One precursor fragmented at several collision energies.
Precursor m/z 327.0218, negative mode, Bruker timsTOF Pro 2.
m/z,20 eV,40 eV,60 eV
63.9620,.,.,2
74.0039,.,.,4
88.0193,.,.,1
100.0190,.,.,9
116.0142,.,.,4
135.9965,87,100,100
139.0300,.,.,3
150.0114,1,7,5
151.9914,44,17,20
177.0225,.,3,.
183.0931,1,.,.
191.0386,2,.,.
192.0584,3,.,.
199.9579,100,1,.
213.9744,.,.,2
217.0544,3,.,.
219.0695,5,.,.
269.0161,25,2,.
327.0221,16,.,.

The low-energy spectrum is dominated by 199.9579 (C7H3ClNO2S-), the high-energy spectrum by 135.9965 (C7H3ClN-).
Give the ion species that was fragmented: [M-H]-. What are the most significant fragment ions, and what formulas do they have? 269.0161 C11H10ClN2O2S-; 199.9579 C7H3ClNO2S-; 135.9965 C7H3ClN-. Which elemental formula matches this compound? C13H13ClN2O4S. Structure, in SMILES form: N#Cc1cc(Cl)ccc1S(=O)(=O)N(CC(=O)O)C1CCC1.
